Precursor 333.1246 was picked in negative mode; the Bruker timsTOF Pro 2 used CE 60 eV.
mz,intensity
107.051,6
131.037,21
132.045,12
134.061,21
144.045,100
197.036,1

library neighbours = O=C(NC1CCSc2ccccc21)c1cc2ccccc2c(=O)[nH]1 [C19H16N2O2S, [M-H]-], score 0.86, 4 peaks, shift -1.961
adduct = [M-H]-
neutral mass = 334.1317
formula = C20H18N2O3
fragments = 144.045 C9H6NO-, 134.061 C8H8NO-, 131.037 C8H5NO-
groups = amide, benzene ring, pyridine
smiles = Cc1cccc2c1OCCC2NC(=O)c1c[nH]c(=O)c2ccccc12
